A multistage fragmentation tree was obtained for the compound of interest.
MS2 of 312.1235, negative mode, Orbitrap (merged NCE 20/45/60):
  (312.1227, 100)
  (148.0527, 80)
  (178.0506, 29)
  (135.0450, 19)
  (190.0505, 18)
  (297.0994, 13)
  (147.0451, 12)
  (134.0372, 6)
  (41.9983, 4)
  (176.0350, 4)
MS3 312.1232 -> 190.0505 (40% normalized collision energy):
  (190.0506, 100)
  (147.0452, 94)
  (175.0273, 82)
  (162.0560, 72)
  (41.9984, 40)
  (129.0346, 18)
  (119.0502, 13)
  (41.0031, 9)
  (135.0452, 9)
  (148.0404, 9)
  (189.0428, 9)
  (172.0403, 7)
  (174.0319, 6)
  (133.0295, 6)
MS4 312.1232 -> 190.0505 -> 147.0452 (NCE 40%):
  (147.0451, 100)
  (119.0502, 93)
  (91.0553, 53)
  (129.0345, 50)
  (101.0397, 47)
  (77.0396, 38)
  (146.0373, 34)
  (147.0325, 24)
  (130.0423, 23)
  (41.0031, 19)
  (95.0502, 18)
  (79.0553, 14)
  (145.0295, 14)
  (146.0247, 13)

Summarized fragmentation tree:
C18H18NO4- -(C8H10O)-> C10H8NO3- -(CHNO)-> C9H7O2-
Question: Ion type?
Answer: [M-H]-
Question: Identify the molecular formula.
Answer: C18H19NO4
Question: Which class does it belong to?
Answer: Phenols / Methoxyphenols
Question: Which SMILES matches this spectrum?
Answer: C(Cc1ccc(O)cc1)NC(=O)C=Cc1ccc(O)c(OC)c1
Question: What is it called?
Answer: N-trans-Feruloyltyramine
Question: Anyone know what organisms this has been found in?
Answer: Piper nigrum, Tinospora crispa and others
